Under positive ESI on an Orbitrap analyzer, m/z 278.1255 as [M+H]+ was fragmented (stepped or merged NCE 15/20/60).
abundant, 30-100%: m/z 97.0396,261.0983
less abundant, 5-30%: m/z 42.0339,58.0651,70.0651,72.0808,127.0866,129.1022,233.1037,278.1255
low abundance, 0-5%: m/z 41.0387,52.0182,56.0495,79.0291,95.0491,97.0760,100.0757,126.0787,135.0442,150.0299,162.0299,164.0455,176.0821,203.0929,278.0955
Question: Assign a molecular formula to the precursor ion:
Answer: C12H16N5O3+
Question: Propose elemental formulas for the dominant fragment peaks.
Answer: 261.0983 C12H13N4O3+; 129.1022 C6H13N2O+; 97.0396 C4H5N2O+
Question: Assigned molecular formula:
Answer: C12H15N5O3
Question: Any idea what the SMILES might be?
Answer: CC1CN(C(=O)c2nccnc2C(N)=O)CC(=O)N1C
